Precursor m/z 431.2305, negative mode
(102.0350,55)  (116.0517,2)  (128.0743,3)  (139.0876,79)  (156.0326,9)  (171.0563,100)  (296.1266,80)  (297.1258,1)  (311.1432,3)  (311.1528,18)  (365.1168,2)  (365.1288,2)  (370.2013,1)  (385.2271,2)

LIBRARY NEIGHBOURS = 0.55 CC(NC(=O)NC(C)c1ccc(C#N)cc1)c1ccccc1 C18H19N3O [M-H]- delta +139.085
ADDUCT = [M+HCOO]-
NEUTRAL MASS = 386.2318
FORMULA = C21H30N4O3
RDBE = 9
SMILES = CN(Cc1ccc(C#N)cc1)C(=O)NCC1CCCCN1C(=O)OC(C)(C)C
INSTRUMENT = Bruker timsTOF Pro 2
COLLISION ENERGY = 40 eV
CCS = 208.2
